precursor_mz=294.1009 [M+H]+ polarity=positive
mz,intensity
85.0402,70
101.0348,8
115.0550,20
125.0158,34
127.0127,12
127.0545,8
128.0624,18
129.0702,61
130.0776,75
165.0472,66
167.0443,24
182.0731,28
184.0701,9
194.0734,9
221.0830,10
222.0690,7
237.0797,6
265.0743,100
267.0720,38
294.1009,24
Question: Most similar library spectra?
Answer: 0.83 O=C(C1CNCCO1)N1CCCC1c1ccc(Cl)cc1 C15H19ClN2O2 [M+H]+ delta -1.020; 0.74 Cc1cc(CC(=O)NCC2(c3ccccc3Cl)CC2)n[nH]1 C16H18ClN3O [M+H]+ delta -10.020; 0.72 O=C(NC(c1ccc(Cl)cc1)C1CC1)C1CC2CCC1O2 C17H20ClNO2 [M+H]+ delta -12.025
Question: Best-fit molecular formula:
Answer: C14H16ClN3O2
Question: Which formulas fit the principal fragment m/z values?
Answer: 265.0743 C13H14ClN2O2+, 165.0472 C10H10Cl+, 130.0776 C10H10+, 129.0702 C10H9+, 85.0402 C3H5N2O+
Question: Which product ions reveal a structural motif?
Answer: 125.0158 = chlorobenzyl
Question: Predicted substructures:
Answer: amide; urea; benzene ring; pyrrolidine; aryl chloride
Question: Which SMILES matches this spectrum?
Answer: O=C1NCC(C(=O)N2CCCC2c2cccc(Cl)c2)N1
Question: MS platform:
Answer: Bruker timsTOF Pro 2
Question: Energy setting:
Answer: 20/40/60 eV combined
Question: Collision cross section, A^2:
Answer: 159.4
